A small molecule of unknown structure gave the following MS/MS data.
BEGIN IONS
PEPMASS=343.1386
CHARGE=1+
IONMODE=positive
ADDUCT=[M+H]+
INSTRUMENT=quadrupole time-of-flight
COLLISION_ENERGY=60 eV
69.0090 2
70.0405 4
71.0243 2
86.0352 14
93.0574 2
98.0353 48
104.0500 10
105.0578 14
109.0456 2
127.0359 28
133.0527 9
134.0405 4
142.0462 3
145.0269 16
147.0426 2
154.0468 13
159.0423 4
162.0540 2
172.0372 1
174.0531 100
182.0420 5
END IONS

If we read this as [M+H]+, the neutral should be 343.1386 - 1.0073 = 342.1313 Da.
Searched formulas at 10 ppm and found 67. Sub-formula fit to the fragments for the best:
C10H15FN10O3 +0.2 ppm, 100%
C16H21F2N2O2P +1.3 ppm, 100%
C15H17F3N4O2 +2.8 ppm, 100%
C13H14N10O2 +3.5 ppm, 99%
C15H20F2N4OS -3.7 ppm, 100%
Both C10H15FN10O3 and C15H17F3N4O2 rationalize the MS/MS pattern to the same extent, and the correct formula is C15H17F3N4O2 (+2.8 ppm, RDBE 8).
Interpreting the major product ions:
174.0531 C8H7F3N+, loss of C7H11N3O2
154.0468 C8H6F2N+, loss of C7H12FN3O2
145.0269 C7H4F3+, loss of C8H14N4O2
127.0359 C7H5F2+, loss of C8H13FN4O2
104.0500 C7H6N+, loss of C8H12F3N3O2
98.0353 C3H4N3O+, loss of C12H14F3NO
86.0352 C2H4N3O+, loss of C13H14F3NO
Here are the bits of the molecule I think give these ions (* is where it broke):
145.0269 *c1ccc(C(F)(F)F)cc1
98.0353 *Cn1cnn(*)c1=O
86.0352 *n1cnn(*)c1=O
Best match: CC(C)(C)n1ncn(CC(=O)Nc2ccc(C(F)(F)F)cc2)c1=O [C15H17F3N4O2]
